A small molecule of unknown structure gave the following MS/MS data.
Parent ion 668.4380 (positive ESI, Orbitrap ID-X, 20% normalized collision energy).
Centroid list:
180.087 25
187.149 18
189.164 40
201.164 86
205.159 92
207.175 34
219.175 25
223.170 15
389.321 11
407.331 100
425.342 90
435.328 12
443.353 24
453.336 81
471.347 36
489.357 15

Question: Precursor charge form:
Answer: [M+NH4]+
Question: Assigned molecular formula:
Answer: C36H58O10
Question: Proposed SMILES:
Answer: CC1CCC2(C(=O)OC3OC(CO)C(O)C(O)C3O)CCC3(C)C(=CCC4C5(C)CC(O)C(O)C(C)(C)C5CCC43C)C2C1(C)O
Question: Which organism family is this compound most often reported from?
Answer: Rosaceae
